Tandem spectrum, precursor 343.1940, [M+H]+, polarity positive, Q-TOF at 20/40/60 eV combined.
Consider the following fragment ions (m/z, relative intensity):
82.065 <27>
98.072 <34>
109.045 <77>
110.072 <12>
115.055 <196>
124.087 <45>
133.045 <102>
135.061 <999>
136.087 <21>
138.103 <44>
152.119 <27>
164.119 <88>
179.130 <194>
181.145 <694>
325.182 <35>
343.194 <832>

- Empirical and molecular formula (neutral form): C19H23FN4O
- Resolved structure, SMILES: CCc1nc(C2CCN(C(=O)C3CCc4cc(F)ccc43)CC2)n[nH]1
- What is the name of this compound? 4-(5-ethyl-1H-1,2,4-triazol-3-yl)-1-(5-fluoro-2,3-dihydro-1H-indene-1-carbonyl)piperidine
